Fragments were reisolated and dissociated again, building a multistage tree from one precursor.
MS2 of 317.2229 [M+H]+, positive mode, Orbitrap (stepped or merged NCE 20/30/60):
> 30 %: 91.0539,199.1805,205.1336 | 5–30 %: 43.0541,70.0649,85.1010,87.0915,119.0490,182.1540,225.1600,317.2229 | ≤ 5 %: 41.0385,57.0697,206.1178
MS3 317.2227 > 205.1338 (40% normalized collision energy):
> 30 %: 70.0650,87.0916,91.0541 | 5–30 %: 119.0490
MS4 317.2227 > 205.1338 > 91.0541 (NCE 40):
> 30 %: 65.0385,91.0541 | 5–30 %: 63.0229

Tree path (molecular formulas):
C19H29N2O2+ -(C7H12O)-> C12H17N2O+ -(C5H10N2O)-> C7H7+
1. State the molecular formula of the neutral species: C19H28N2O2
2. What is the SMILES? CC(C)CC(C)C(=O)NC1CCN(C(=O)C2C=CC=CC=C2)C1
